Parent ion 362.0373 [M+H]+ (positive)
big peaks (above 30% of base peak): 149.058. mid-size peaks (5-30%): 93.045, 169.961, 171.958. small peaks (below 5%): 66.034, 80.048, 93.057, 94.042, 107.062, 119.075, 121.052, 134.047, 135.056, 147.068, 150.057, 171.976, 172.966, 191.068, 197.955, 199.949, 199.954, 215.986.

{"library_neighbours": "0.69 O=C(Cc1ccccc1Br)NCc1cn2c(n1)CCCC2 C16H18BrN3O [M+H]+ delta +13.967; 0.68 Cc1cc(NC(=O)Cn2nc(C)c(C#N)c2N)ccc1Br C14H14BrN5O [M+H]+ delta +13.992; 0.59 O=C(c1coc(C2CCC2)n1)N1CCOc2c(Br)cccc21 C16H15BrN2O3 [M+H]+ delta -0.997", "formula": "C13H12BrN7O", "fragments": "169.961 C6H5BrN+; 149.058 C5H5N6+; 93.057 C6H7N+", "groups": "amide, benzene ring, aryl bromide", "smiles": "O=C(CCNc1ccc2nnnn2n1)Nc1ccc(Br)cc1", "name": "N-(4-bromophenyl)-3-({[1,2,3,4]tetrazolo[1,5-b]pyridazin-6-yl}amino)propanamide", "instrument": "Bruker timsTOF Pro 2", "collision_energy": "40 eV", "ccs": "185.4"}
